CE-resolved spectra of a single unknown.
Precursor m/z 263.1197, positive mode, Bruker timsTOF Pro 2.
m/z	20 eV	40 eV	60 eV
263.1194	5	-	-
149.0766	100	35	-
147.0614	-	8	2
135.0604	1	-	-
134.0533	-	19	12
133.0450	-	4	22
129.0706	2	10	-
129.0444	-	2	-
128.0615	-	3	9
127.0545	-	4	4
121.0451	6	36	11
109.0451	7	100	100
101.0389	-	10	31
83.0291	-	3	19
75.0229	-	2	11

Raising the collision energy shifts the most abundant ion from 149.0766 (C10H10F+) to 109.0451 (C7H6F+).
{"adduct": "[M+H]+", "fragments": "149.0766 C10H10F+, 134.0533 C9H7F+, 133.0450 C9H6F+, 121.0451 C8H6F+, 109.0451 C7H6F+, 101.0389 C8H5+, 75.0229 C6H3+", "formula": "C14H15FN2O2", "smiles": "COCc1noc(C2(c3cccc(F)c3)CCC2)n1", "name": "5-[1-(3-fluorophenyl)cyclobutyl]-3-(methoxymethyl)-1,2,4-oxadiazole"}
